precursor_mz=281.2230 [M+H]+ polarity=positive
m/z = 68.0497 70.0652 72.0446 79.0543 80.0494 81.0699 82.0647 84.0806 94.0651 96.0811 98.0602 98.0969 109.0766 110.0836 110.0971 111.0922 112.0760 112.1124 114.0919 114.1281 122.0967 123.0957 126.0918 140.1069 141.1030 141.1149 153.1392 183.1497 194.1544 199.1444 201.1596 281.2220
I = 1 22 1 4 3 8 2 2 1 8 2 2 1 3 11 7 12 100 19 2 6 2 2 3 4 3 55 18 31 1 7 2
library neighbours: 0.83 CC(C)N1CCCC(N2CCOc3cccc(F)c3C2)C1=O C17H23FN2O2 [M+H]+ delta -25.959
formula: C16H28N2O2
fragments: 194.1544 C12H20NO+; 153.1392 C9H17N2+; 112.1124 C7H14N+
groups: lactam, tertiary amine, morpholine
smiles: CC(C)N1CCCC(N2CCOC3(CCCC3)C2)C1=O
name: 3-{6-oxa-9-azaspiro[4.5]decan-9-yl}-1-(propan-2-yl)piperidin-2-one
instrument: Bruker timsTOF Pro 2
collision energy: 40 eV
ccs: 167.9
